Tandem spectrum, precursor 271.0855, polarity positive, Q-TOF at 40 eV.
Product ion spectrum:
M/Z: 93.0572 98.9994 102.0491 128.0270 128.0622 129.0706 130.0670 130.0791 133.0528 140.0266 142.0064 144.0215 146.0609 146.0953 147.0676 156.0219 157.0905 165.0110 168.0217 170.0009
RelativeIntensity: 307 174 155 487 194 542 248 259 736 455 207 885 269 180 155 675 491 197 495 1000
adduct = [M+H]+
neutral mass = 270.0771
precursor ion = C12H16ClN2O3+
fragments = 170.0009 C7H5ClNO2+, 168.0217 C8H7ClNO+, 157.0905 C11H11N+, 156.0219 C7H7ClNO+, 144.0215 C6H7ClNO+, 140.0266 C7H7ClN+, 129.0706 C10H9+, 128.0270 C6H7ClN+
formula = C12H15ClN2O3
rdbe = 6
groups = urea; benzene ring; aryl chloride
smiles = NC(=O)Nc1cc(Cl)ccc1OCC1CCOC1
